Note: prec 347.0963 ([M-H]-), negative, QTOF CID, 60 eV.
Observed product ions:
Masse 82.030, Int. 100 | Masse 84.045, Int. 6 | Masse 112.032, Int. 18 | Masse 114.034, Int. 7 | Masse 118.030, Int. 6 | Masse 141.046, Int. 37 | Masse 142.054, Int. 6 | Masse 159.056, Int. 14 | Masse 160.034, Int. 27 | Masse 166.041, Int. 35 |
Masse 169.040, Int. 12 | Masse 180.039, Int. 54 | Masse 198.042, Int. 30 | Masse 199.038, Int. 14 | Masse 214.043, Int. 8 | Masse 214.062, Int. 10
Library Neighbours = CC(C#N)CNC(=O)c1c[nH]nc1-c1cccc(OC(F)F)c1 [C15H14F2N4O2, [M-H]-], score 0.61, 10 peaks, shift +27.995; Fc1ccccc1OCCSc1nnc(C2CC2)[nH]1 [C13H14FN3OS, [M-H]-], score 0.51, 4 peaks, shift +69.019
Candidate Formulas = C16H14F2N4O3 (+0.5 ppm), C13H23F3O3S2 (-1.4 ppm), C14H19F2N2O4P (-4.2 ppm), C16H17FN4O2S (-5.9 ppm), C12H20ClF3N2O4 (-8.0 ppm); 101 CHNOPSFCl formulas within 10 ppm
Formula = C16H14F2N4O3
Smiles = O(c1cccc(-c2n[nH]cc2C(=O)NCc2cc(C)on2)c1)C(F)F
Name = 3-[3-(difluoromethoxy)phenyl]-N-[(5-methyl-1,2-oxazol-3-yl)methyl]-1H-pyrazole-4-carboxamide
